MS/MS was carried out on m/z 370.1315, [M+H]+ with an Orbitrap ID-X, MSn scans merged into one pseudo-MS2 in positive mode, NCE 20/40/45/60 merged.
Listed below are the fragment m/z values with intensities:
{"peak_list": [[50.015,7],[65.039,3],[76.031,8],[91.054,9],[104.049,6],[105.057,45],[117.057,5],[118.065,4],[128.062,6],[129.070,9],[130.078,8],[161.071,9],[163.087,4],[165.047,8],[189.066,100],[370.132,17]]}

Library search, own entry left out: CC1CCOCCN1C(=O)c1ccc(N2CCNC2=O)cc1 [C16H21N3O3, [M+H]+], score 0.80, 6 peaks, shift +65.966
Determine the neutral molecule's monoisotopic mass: 369.1244
Formulas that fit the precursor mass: C20H20ClN3O2 (-0.5 ppm), C8H23ClF2N7O3P (-3.9 ppm), C13H16F5N5O2 (+4.9 ppm); 47 CHNOPSFCl formulas within 5 ppm
What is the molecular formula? C20H20ClN3O2
Does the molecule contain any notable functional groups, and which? amide; urea; benzene ring; pyrrolidine; aryl chloride
Deduced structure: c1(C2CCCN2C(=O)c2ccc(N3CCNC3=O)cc2)cccc(Cl)c1
